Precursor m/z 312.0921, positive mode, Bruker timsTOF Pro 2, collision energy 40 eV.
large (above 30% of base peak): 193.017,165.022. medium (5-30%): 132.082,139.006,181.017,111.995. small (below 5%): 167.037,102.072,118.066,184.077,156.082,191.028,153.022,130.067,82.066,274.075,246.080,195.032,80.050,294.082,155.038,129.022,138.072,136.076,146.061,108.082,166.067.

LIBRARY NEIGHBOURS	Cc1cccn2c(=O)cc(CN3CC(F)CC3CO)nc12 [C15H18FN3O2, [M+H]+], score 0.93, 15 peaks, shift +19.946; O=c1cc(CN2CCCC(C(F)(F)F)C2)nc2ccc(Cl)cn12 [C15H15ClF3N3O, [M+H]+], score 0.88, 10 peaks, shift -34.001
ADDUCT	[M+H]+
CANDIDATE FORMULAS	C14H15ClFN3O2 (+3.7 ppm), C9H15F2N5O3S (-5.0 ppm), C12H11F2N5O3 (+5.9 ppm), C16H14N3O2P (+7.9 ppm), C12H17N5OS2 (-8.4 ppm); 53 CHNOPSFCl formulas within 10 ppm
FORMULA	C14H15ClFN3O2
PRECURSOR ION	C14H16ClFN3O2+
SMILES	C1C(F)CN(Cc2cc(=O)n3cc(Cl)ccc3n2)C1CO
